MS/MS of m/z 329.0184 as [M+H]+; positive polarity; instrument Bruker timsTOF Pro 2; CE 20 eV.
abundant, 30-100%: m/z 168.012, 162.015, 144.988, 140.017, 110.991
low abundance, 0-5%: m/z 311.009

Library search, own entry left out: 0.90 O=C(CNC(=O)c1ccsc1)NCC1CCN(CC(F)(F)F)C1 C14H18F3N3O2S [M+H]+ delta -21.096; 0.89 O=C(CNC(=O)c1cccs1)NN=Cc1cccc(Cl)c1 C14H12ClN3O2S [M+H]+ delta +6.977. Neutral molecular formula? C13H13ClN2O2S2. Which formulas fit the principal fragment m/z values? 168.012 C7H6NO2S+; 140.017 C6H6NOS+; 110.991 C5H3OS+. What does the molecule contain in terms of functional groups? amide; thiophene; aryl chloride. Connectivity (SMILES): O=C(CNC(=O)c1cccs1)NCCc1ccc(Cl)s1. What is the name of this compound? N-[2-(5-chlorothiophen-2-yl)ethyl]-2-[(thiophen-2-yl)formamido]acetamide.
